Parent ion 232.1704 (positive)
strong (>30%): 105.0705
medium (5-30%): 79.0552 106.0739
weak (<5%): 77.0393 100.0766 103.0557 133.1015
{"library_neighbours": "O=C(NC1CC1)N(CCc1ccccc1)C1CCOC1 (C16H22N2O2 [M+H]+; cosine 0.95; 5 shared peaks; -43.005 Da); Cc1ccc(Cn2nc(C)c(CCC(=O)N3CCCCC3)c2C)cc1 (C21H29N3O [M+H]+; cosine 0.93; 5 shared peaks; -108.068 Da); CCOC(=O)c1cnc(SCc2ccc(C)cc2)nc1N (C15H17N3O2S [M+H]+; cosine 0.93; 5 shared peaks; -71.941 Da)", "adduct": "[M+H-NH3]+", "neutral_mass": "248.1889", "candidate_formulas": "C15H24N2O (+3.3 ppm), C13H29O2P (-3.4 ppm), C8H21FN8 (+9.5 ppm); 5 CHNOPSFCl formulas within 10 ppm", "formula": "C15H24N2O", "diagnostic_ions": "77.0393 = phenyl", "groups": "amide; primary amine; benzene ring", "smiles": "Cc1ccc(CC(C)N(C)C(=O)CCCN)cc1", "instrument": "Bruker timsTOF Pro 2", "collision_energy": "40 eV", "ccs": "150.9"}
